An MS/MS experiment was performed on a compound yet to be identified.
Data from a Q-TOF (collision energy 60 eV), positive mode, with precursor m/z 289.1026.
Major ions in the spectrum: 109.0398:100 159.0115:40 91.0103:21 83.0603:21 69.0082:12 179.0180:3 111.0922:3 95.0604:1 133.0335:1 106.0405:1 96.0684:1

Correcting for [M+H]+, the parent compound comes out at 289.1026 - 1.0073 = 288.0953 Da.
Candidates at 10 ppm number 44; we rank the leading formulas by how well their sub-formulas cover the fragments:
C10H11F3N6O +2.4 ppm, 100%
C12H17FN2O3S +3.2 ppm, 100%
C12H15ClF2N4 0.0 ppm, 94%
C10H19F2O5P +5.2 ppm, 85%
Tie-break: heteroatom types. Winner C10H11F3N6O (+2.4 ppm, RDBE 7); runner-up C12H17FN2O3S needs more element kinds.
Can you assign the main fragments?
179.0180 C4H2F3N4O+, loss of C6H10N2
159.0115 C4HF2N4O+, loss of C6H11FN2
109.0398 C5H5N2O+, loss of C5H7F3N4
83.0603 C4H7N2+, loss of C6H5F3N4O
Record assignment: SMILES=CCn1nc(C)cc1C(=O)Nc1nnc(C(F)(F)F)[nH]1; formula=C10H11F3N6O
